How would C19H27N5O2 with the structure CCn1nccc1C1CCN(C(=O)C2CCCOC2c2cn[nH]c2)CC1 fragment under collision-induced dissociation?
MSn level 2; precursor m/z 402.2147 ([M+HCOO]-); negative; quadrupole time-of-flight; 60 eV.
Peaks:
strong (>30%): 95.0251 [C4H3N2O-] 105.0414 356.2032
medium (5-30%): 312.1672
CCS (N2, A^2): 266.7
